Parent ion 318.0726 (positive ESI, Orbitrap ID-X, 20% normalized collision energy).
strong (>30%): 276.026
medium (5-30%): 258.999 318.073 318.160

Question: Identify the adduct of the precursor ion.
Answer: [M+H]+
Question: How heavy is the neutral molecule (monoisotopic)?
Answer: 317.0657
Question: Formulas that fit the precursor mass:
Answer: C13H17FNO3PS (+0.8 ppm), C15H15N3OS2 (-1.0 ppm), C10H15F3NO5P (+4.2 ppm); 32 CHNOPSFCl formulas within 5 ppm
Question: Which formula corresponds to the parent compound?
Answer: C15H15N3OS2
Question: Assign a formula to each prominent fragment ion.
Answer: 276.026 C12H10N3OS2+, 258.999 C12H7N2OS2+
Question: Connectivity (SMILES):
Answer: CC(C)Sc1nc2sc(-c3ccccc3)cc2c(=O)n1N
